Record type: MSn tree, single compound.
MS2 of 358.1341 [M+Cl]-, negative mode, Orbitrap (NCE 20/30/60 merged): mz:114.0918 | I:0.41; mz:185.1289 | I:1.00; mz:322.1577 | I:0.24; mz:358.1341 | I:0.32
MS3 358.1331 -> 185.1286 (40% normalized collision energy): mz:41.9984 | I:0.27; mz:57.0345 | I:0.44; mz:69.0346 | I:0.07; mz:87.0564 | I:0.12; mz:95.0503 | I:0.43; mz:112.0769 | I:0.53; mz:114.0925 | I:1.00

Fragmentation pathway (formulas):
C16H22ClFN3O3- -(C7H5ClFNO)-> C9H17N2O2-
1. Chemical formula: C16H22FN3O3
2. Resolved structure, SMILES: CCNC(=O)NC1CCCC(OC(=O)Nc2ccc(F)cc2)C1
